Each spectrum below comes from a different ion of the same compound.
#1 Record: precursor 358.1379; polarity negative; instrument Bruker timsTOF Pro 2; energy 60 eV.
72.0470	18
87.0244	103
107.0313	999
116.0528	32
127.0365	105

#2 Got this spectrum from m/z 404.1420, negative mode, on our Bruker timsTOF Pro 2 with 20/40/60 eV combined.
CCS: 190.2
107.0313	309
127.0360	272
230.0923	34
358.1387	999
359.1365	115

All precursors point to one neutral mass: 359.1452 from 358.1379 as [M-H]-; 359.1438 from 404.1420 as [M+HCOO]-.
FORMULA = C19H19F2N3O2
FRAGMENTS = from the [M+HCOO]- precursor, 358.1387 C19H18F2N3O2-; 230.0923 C12H12N3O2-; 127.0360 C7H5F2-
SMILES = Cc1cc(C(=O)NCC2CC(=O)N(C)C2c2ccncc2)c(F)cc1F
